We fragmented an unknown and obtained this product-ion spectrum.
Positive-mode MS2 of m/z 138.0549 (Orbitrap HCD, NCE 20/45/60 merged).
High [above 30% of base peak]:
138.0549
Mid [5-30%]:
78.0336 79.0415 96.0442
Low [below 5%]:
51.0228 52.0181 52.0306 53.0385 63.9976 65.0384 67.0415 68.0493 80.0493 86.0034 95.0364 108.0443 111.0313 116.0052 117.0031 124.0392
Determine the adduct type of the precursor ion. [M+H]+. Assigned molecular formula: C7H7NO2. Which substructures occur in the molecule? ester; methoxy; pyridine. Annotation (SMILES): COC(=O)c1cccnc1. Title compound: Methyl nicotinate. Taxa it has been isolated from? Annona muricata.
